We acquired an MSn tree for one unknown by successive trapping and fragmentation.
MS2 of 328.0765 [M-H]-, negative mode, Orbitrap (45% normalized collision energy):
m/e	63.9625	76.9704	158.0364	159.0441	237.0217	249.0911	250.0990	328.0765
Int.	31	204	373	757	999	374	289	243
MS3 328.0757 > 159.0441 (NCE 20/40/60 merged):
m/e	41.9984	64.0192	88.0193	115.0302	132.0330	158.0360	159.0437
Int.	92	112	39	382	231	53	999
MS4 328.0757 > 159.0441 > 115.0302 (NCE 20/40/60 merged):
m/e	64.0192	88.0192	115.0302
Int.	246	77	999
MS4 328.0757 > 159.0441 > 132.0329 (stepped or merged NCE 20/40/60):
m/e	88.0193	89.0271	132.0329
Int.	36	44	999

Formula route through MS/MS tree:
C16H14N3O3S- -(C8H9O2S)-> C8H5N3O- -(CH2NO)-> C7H3N2-
C16H14N3O3S- -(C8H9O2S)-> C8H5N3O- -(CHN)-> C7H4N2O-
So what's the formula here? C16H15N3O3S
Annotated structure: CS(=O)(=O)Nc1ccc2ncn(Cc3ccccc3)c(=O)c2c1
Compound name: N-(3-benzyl-4-oxo-3,4-dihydroquinazolin-6-yl)methanesulfonamide
